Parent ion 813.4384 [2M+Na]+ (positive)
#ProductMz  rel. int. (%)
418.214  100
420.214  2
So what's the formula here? C20H33N3O3S. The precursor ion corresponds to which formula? C40H66N6NaO6S2+. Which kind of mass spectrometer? Bruker timsTOF Pro 2. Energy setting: 20 eV. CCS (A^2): 269.2.
